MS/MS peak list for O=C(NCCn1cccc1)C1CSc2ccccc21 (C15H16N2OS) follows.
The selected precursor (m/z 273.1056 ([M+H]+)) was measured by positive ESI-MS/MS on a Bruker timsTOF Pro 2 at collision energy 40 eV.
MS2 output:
- strong (> 30 %): 135.027 [C8H7S+]
- medium (5–30 %): 91.054 [C7H7+]; 137.023
- weak (≤ 5 %): 94.065 [C6H8N+]; 72.044 [C3H6NO+]
Ion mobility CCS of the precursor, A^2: 157.2
